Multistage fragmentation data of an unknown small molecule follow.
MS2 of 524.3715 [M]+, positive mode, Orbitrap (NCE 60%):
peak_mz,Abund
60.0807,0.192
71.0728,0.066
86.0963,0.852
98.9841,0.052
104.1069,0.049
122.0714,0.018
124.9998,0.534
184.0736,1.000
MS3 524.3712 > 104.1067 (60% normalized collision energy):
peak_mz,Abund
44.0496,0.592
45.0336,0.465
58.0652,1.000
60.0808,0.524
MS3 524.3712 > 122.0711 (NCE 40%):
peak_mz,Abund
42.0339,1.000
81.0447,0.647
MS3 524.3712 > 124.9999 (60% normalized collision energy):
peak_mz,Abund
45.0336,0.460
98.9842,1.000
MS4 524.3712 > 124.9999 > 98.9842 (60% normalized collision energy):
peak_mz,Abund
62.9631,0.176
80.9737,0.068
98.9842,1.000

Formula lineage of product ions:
C26H55NO7P+ -(C21H41O6P)-> C5H14NO+
C26H55NO7P+ -(C24H49NO3)-> C2H6O4P+ -(C2H2)-> H4O4P+
FORMULA: C26H55NO7P+
NAME: Platelet activating factor
SMILES: C(OP(=O)(O)OCC[N+](C)(C)C)C(COCCCCCCCCCCCCCCCC)OC(C)=O
